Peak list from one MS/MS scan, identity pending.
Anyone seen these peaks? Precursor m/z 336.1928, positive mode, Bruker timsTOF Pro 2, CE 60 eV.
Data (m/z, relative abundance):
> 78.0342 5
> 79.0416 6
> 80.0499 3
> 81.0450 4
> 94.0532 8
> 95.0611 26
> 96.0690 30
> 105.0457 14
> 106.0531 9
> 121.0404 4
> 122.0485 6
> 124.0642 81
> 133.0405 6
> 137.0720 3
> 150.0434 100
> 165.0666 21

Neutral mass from [M+H]+: 336.1928 - 1.0073 = 335.1855 Da.
28 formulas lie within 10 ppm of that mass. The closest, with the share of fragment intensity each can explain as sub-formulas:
C17H25N3O4 +3.0 ppm, 98%
C10H22FN9O3 +7.6 ppm, 86%
C12H23F2N7O2 -7.8 ppm, 86%
Fragment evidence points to C17H25N3O4; deviation +3.0 ppm, 7 rings plus double bonds.
Fragment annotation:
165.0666 C8H9N2O2+, loss of C9H17NO2
150.0434 C7H6N2O2+, loss of C10H20NO2
124.0642 C6H8N2O+, loss of C11H18NO3
122.0485 C6H6N2O+, loss of C11H20NO3
106.0531 C6H6N2+, loss of C11H20NO4
105.0457 C6H5N2+, loss of C11H21NO4
96.0690 C5H8N2+, loss of C12H18NO4
95.0611 C5H7N2+, loss of C12H19NO4
94.0532 C5H6N2+, loss of C12H20NO4
Annotation: n1cc(C)cc(NC(=O)NC(C)C2CC(C(=O)O)C2(C)C)c1OC, C17H25N3O4
